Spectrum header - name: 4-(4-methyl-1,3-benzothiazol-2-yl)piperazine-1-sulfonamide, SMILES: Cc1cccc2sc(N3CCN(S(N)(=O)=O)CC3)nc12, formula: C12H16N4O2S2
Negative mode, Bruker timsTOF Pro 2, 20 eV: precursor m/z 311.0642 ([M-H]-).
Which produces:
strong (>30%): 311.0638 [C12H15N4O2S2-] 232.0911 [C12H14N3S-]
medium (5-30%): 189.0490 [C10H9N2S-] 77.9647 [NO2S-]
weak (<5%): 79.9805 [H2NO2S-]
